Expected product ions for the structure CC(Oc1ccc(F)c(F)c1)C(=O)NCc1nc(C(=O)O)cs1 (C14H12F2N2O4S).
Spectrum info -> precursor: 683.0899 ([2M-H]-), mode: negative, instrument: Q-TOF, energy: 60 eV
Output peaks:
107.025 2
111.002 3 C4H3N2S-
113.018 100 C4H5N2S-
129.016 94 C6H3F2O-
133.042 8
167.028 34
297.051 32 C13H11F2N2O2S-
CCS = 243.1
